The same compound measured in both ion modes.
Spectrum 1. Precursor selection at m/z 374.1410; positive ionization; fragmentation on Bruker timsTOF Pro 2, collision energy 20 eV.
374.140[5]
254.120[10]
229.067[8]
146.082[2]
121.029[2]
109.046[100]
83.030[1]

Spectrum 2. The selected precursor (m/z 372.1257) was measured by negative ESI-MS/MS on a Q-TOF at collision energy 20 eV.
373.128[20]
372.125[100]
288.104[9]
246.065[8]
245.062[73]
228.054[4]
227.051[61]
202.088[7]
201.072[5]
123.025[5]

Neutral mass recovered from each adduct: 373.1337 from 374.1410 as [M+H]+, 373.1330 from 372.1257 as [M-H]-.
- What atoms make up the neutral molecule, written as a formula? C20H20FNO5
- Peak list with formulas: from the [M-H]- precursor, 288.104 C16H15FNO3-; 227.051 C14H8FO2-; 202.088 C12H12NO2-; 201.072 C13H10FO-; 123.025 C7H4FO-
- Proposed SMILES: O=C(O)CC1CN(C(=O)c2ccccc2OCc2ccc(F)cc2)CCO1
